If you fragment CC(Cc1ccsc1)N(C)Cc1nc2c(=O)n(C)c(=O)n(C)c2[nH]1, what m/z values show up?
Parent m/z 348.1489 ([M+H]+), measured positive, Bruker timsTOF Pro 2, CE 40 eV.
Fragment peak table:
above 30% of base peak: 193.072 [C8H9N4O2+] 125.042 [C7H9S+] 136.051 97.011 [C5H5S+]. 5-30%: 168.084 [C9H14NS+] 108.055. below 5%: 127.038 148.074 99.006 156.084 [C8H14NS+] 149.082 [C7H9N4+] 81.045.
CCS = 182.2
